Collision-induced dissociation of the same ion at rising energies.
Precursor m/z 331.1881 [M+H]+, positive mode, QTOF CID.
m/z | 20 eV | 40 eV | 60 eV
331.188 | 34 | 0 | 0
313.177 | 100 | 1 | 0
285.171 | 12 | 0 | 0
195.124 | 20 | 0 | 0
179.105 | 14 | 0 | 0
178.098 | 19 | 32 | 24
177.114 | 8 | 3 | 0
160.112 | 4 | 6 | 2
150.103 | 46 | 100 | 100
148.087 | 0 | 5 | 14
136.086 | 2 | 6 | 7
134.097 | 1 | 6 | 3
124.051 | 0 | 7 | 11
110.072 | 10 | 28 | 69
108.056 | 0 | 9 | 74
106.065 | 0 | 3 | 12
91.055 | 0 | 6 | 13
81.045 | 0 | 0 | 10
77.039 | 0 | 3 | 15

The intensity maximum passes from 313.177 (C16H21N6O+) at low energy to 150.103 (C8H12N3+) at high energy.
1. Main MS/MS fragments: 313.177 C16H21N6O+, 195.124 C9H15N4O+, 178.098 C9H12N3O+, 150.103 C8H12N3+, 148.087 C8H10N3+, 124.051 C5H6N3O+, 110.072 C5H8N3+, 108.056 C5H6N3+
2. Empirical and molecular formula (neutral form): C16H22N6O2
3. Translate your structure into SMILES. OC1(Cc2cn(C3CCCN(c4ccn(C)n4)C3=O)nn2)CCC1
